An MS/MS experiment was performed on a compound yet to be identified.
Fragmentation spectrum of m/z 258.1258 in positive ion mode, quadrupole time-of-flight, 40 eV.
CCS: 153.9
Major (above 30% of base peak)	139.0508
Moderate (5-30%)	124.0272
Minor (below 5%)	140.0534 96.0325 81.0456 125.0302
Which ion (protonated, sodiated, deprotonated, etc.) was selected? [M+H]+. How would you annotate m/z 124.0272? C5H4N2O2+. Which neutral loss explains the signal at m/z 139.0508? C5H10FNO. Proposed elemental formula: C11H16FN3O3. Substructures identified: amide; methoxy; morpholine; pyrazole. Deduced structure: COc1cc(C(=O)N2CCOC(CF)C2)nn1C.
